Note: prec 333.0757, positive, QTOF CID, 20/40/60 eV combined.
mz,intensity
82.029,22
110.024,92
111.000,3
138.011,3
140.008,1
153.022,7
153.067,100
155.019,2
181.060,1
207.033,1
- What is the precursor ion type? [M+H]+
- Formulas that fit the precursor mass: C8H12F4N6O2S (+1.7 ppm), C15H13ClN4O3 (+2.4 ppm), C10H21O8PS (-3.2 ppm), C11H19Cl2FN2O4 (-6.5 ppm); 99 CHNOPSFCl formulas within 10 ppm
- Elemental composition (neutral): C15H13ClN4O3
- What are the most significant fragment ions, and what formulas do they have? 153.067 C7H9N2O2+, 110.024 C5H4NO2+, 82.029 C4H4NO+
- Molecular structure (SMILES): Cc1cc(C(=O)NC(C)c2nc(-c3ccc(Cl)cc3)no2)on1
- Proper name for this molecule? N-{1-[3-(4-chlorophenyl)-1,2,4-oxadiazol-5-yl]ethyl}-3-methyl-1,2-oxazole-5-carboxamide
